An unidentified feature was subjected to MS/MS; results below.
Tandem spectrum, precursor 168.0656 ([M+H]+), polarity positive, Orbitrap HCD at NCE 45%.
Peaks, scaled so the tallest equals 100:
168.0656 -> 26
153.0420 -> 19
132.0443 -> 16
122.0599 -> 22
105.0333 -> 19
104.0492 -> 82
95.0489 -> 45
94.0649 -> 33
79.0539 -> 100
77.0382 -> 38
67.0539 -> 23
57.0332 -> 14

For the [M+H]+ case the neutral comes to 168.0656 - 1.0073 = 167.0583 Da.
How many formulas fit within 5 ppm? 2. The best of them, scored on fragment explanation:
C8H9NO3 +0.5 ppm, 96%
C6H11F2NS +1.8 ppm, 10%
Alternative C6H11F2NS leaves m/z 104.0492 unexplained; C8H9NO3 annotates it as C7H6N+.
Consensus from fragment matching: C8H9NO3 (+0.5 ppm error, RDBE 5).
Breaking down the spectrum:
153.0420 C7H7NO3+, loss of a methyl radical (CH3)
132.0443 C8H6NO+, loss of two waters (H4O2)
122.0599 C7H8NO+, loss of formic acid (or H2O + CO) (CH2O2)
105.0333 C7H5O+, loss of CH5NO2
104.0492 C7H6N+, loss of CH4O3
94.0649 C6H8N+, loss of C2H2O3
The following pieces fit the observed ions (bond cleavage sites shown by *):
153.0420 *Cc1cc(C(=O)O)cc(=O)[nH]1
122.0599 *c1cc(CC)[nH]c(=O)c1
We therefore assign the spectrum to CCc1cc(C(=O)O)cc(=O)[nH]1, a compound of formula C8H9NO3.
